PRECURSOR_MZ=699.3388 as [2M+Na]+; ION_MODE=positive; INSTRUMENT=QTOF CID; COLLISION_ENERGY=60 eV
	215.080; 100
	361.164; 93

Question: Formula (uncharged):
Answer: C19H22N4O2
Question: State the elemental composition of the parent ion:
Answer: C38H44N8NaO4+
Question: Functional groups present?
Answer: amide, nitrile, benzene ring, pyrimidine
Question: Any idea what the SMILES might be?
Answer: Cc1nc(C(C)(C)C)[nH]c(=O)c1C(=O)NC(C)c1cccc(C#N)c1
